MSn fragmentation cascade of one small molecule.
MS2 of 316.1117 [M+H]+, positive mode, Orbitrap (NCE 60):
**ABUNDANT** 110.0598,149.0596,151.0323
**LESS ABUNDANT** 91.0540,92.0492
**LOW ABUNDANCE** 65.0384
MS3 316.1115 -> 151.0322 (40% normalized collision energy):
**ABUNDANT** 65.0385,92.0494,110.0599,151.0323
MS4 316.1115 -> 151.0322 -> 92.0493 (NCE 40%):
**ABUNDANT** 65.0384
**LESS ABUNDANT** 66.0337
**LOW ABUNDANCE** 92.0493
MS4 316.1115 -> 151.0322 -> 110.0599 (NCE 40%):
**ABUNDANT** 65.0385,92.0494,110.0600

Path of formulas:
C16H18N3O2S+ -(C9H11NO2)-> C7H7N2S+ -(CHNS)-> C6H6N+
FORMULA: C16H17N3O2S
SMILES: COc1c(C)cccc1C(=O)NC(=S)Nc1cccc(C)n1
